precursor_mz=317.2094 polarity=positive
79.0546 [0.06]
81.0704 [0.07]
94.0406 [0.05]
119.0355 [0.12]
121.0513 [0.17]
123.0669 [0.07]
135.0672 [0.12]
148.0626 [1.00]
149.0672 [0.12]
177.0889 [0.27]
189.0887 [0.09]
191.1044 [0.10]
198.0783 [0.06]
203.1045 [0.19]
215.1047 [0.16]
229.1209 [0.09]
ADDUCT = [M+H]+
CANDIDATE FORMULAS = C14H29N4O2P (-2.2 ppm), C16H24N6O (+3.0 ppm), C18H33ClS (+9.4 ppm); 17 CHNOPSFCl formulas within 10 ppm
FORMULA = C16H24N6O
SMILES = Cn1ncc2c(N)nc(N3CCC(O)C(C4CCCC4)C3)nc21
INSTRUMENT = Bruker timsTOF Pro 2
COLLISION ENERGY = 60 eV
CCS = 179.1
